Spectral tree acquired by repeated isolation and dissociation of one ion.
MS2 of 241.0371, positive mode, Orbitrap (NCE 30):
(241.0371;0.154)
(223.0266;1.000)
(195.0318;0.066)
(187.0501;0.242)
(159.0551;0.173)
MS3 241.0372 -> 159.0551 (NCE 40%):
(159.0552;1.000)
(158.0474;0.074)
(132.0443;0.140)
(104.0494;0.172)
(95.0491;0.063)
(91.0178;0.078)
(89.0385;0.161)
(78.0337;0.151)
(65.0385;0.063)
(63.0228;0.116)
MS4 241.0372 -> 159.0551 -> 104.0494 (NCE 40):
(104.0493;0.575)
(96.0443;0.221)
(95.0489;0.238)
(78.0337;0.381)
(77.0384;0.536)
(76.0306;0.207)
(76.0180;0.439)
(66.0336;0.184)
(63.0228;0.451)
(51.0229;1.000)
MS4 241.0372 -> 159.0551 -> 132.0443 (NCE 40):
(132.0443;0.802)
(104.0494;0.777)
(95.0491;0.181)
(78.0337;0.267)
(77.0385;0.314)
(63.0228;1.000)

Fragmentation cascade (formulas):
C10H10ClN2O3+ -(CH3ClO2)-> C9H7N2O+ -(C2HNO)-> C7H6N+
C10H10ClN2O3+ -(CH3ClO2)-> C9H7N2O+ -(CHN)-> C8H6NO+
Precursor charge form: [M+H]+
Identify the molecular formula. C10H9ClN2O3
Inferred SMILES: O=C(O)c1ccc(Cl)c(N2CCNC2=O)c1
